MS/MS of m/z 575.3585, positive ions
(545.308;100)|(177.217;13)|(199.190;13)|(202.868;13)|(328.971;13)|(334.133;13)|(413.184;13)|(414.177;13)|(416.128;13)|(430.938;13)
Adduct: [2M+Na]+
Neutral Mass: 276.1838
Formula: C16H24N2O2
Instrument: Bruker timsTOF Pro 2
Collision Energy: 20 eV
Ccs: 227.2
